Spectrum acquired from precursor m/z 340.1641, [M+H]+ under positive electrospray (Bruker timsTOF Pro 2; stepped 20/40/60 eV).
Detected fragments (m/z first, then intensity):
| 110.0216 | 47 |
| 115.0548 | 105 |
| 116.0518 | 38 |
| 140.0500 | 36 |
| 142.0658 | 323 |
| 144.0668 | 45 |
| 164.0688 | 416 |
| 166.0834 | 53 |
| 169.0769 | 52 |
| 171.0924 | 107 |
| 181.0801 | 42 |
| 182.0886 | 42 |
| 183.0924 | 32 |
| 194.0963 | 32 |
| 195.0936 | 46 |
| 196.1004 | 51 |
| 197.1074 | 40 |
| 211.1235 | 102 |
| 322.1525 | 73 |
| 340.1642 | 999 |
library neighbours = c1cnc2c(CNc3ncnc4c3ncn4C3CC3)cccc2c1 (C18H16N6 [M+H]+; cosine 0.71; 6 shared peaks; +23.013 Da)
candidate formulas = C7H21F4N9S (-2.5 ppm), C17H20F3N3O (+2.9 ppm), C17H26NO4P (-9.2 ppm); 43 CHNOPSFCl formulas within 10 ppm
formula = C17H20F3N3O
precursor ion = C17H21F3N3O+
fragments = 322.1525 C17H19F3N3+; 211.1235 C14H15N2+; 164.0688 C7H9F3N+
rdbe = 8
smiles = OCc1cc2ccccc2nc1NCC1CCN(CC(F)(F)F)C1
